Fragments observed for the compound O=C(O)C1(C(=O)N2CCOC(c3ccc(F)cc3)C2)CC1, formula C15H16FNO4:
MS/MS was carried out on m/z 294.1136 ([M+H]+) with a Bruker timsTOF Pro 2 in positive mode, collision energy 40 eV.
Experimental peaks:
strong [>30%]: 95.0135, 109.0457, 113.0239, 137.0643, 162.0731, 182.0986
medium [5-30%]: 123.0609, 135.0615, 136.0584, 138.0712, 147.0613, 164.0878
Collision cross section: 164.4
